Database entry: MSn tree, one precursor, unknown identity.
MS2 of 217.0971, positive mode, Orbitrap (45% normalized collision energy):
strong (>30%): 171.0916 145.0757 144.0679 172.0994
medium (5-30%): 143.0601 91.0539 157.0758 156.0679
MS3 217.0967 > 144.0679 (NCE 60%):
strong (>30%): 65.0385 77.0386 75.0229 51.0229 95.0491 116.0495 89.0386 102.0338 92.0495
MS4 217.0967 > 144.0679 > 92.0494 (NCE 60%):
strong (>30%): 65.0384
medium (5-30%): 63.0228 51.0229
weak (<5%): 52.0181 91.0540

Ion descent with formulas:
C12H13N2O2+ -(C3H5O2)-> C9H8N2+
In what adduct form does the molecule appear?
[M+H]+
Which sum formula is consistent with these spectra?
C12H12N2O2
Compound:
2-methyl-3-(quinoxalin-2-yl)propanoic acid
Any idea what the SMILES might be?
CC(Cc1cnc2ccccc2n1)C(=O)O
